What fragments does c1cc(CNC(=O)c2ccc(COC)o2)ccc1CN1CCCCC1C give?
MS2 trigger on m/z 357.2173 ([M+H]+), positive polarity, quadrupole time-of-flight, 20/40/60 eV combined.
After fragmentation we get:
Big peaks (30-100%) | 357.218 [C21H29N2O3+]	258.113 [C15H16NO3+]	139.040 [C7H7O3+]	111.045 [C6H7O2+]
Mid-size peaks (5-30%) | 148.076 [C9H10NO+]	119.086	118.066 [C8H8N+]	109.029 [C6H5O2+]	98.097 [C6H12N+]	91.055 [C7H7+]	83.050 [C5H7O+]	81.034 [C5H5O+]
